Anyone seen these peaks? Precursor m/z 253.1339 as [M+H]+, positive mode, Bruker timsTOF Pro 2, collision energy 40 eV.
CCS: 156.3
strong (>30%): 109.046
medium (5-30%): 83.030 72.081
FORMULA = C13H17FN2O2
FRAGMENTS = 109.046 C7H6F+, 72.081 C4H10N+
GROUPS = amide, benzene ring, aryl fluoride
SMILES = CC(C)(CNC(=O)Cc1cccc(F)c1)C(N)=O
